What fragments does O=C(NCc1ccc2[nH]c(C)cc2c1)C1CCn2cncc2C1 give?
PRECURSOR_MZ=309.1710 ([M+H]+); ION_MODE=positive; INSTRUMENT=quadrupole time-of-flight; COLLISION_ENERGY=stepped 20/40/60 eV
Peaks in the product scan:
309.171 80
166.098 9
149.072 3
144.081 100
143.074 12
121.077 13
115.055 3
77.040 3
Collision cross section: 174.4
